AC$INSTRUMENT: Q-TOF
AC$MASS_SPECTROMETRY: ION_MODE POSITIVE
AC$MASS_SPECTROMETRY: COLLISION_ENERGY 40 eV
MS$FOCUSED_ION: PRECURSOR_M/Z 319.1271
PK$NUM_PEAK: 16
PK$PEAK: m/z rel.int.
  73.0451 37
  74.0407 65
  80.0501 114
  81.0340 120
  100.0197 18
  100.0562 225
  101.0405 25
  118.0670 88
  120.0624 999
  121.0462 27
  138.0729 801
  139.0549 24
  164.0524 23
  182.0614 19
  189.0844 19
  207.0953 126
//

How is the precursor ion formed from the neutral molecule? [M+H]+
Exact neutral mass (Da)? 318.1191
Which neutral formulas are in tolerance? C14H17F3N2O3 (+2.2 ppm), C9H18N8O3S (-7.7 ppm), C9H24ClN4O4P (-8.0 ppm), C9H15F5N6O (-9.2 ppm); 56 CHNOPSFCl formulas within 10 ppm
Molecular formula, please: C14H17F3N2O3
Precursor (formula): C14H18F3N2O3+
Assign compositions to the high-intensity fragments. 207.0953 C8H13F2N2O2+; 138.0729 C5H10F2NO+; 120.0624 C5H8F2N+; 100.0562 C5H7FN+; 81.0340 C5H5O+
SMILES: O=C(NCCOc1ccccc1F)N1CC(F)(F)CC1CO
